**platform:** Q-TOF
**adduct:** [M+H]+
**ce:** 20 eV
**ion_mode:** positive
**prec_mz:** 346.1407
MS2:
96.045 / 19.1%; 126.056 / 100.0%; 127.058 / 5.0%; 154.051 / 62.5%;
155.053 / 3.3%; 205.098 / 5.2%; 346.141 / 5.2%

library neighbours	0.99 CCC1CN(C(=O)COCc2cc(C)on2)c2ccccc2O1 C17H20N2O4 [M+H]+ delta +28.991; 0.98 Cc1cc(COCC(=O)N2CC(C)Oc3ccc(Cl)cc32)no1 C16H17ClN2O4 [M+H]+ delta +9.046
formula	C17H19N3O5
smiles	CNC(=O)C1CN(C(=O)COCc2cc(C)on2)c2ccccc2O1
